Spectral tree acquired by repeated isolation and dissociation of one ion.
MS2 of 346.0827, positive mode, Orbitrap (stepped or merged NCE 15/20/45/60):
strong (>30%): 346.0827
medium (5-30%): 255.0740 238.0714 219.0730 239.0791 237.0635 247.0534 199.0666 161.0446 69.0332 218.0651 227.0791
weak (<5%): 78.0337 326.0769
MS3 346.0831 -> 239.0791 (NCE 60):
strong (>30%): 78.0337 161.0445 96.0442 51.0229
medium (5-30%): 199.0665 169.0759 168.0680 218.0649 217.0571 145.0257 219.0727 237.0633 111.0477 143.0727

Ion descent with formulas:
C14H15F3N3O2S+ -(C2H5NO2S)-> C12H10F3N2+
- Precursor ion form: [M+H]+
- Provide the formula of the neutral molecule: C14H14F3N3O2S
- Write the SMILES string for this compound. CN(C)S(=O)(=O)c1ccc(Nc2cccc(C(F)(F)F)c2)nc1
